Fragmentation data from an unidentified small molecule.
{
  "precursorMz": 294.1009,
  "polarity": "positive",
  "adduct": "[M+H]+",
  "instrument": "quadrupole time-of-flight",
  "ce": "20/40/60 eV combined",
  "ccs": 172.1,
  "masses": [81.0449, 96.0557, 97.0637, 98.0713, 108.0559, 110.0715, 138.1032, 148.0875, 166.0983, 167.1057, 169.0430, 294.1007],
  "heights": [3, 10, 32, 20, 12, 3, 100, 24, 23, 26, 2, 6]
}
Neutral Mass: 293.0931
Precursor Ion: C14H17ClN3O2+
Fragments: 166.0983 C8H12N3O+; 148.0875 C8H10N3+; 138.1032 C7H12N3+; 108.0559 C5H6N3+; 98.0713 C4H8N3+
Formula: C14H16ClN3O2
Rdbe: 8
Groups: amide; benzene ring; pyrazole; aryl chloride
Smiles: Cn1ccc(NC(=O)C(C)(C)Oc2ccc(Cl)cc2)n1
